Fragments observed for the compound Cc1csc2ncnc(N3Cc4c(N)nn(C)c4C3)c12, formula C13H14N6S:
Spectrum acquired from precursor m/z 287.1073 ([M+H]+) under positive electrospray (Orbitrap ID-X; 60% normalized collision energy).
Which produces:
big peaks [30-100%]: 54.0337,95.0602,122.0711,149.0167,166.0433
mid-size peaks [5-30%]: 42.0338,66.0336,68.0493,78.0337,81.0445,93.0446,105.0445,107.0476,110.0711,112.0868,124.0214,150.0245,151.0323,178.0433,216.0591
